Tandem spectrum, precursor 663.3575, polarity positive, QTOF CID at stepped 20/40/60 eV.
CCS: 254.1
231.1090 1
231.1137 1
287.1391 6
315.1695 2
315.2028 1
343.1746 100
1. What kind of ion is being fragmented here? [2M+Na]+
2. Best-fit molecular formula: C16H24N4O3
3. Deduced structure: CC(C)CC(=O)NC1CC(C(=O)O)CC1n1cc(C2CC2)nn1
